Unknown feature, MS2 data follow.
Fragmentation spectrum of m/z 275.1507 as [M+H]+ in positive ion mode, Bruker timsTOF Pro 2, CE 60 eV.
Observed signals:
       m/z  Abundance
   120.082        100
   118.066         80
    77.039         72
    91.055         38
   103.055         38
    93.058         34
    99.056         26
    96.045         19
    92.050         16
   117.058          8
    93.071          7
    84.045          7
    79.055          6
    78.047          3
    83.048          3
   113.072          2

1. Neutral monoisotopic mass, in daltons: 274.1430
2. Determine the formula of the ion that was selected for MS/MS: C14H19N4O2+
3. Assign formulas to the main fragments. 120.082 C8H10N+; 118.066 C8H8N+; 103.055 C8H7+; 91.055 C7H7+; 77.039 C6H5+
4. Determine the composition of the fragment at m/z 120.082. C8H10N+
5. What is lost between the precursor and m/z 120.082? C6H9N3O2
6. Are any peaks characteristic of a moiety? 77.039 = phenyl
7. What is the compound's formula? C14H18N4O2
8. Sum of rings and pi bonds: 8
9. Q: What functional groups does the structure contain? aniline nitrogen; urea; benzene ring
10. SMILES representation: Cc1cc(CNC(=O)NCCNc2ccccc2)no1
11. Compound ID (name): 3-[(5-methyl-1,2-oxazol-3-yl)methyl]-1-[2-(phenylamino)ethyl]urea
